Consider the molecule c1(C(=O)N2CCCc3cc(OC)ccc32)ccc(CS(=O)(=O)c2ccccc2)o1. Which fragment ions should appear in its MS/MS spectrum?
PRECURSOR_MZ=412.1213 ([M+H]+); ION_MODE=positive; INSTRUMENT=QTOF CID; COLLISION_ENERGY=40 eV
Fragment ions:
MID-SIZE PEAKS:
81.034; 162.092; 163.100; 201.091; 214.087; 252.102
BIG PEAKS:
242.118; 270.113
CCS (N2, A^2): 199.7
